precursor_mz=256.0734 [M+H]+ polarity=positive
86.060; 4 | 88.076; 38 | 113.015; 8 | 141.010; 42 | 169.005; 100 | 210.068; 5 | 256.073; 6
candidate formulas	C12H14ClNO3 (-0.4 ppm), C8H12F3N3OS (+3.2 ppm), C6H15ClN5O2P (+3.7 ppm), C13H9F4N (-3.9 ppm); 12 CHNOPSFCl formulas within 5 ppm
formula	C12H14ClNO3
fragments	210.068 C11H13ClNO+, 169.005 C8H6ClO2+, 141.010 C7H6ClO+, 113.015 C6H6Cl+, 88.076 C4H10NO+
smiles	Clc1ccc(C(C(=O)O)N2CCOCC2)cc1
instrument	Orbitrap ID-X
collision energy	30% (normalized)
